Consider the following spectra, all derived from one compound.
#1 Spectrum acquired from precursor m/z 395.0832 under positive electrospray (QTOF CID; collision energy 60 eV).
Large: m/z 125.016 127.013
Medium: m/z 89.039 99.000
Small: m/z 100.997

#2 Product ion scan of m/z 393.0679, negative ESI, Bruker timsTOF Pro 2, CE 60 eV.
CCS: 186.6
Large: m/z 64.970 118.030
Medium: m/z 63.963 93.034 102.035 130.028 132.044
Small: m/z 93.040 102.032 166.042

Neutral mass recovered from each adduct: 394.0759 from 395.0832 as [M+H]+; 394.0752 from 393.0679 as [M-H]-.
{"formula": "C18H19ClN2O4S", "fragments": "from the [M+H]+ precursor, 125.016 C7H6Cl+, 89.039 C7H5+", "smiles": "O=S(=O)(Cc1noc2ccccc12)N(CCCO)Cc1cccc(Cl)c1", "name": "1-(1,2-benzoxazol-3-yl)-N-[(3-chlorophenyl)methyl]-N-(3-hydroxypropyl)methanesulfonamide"}
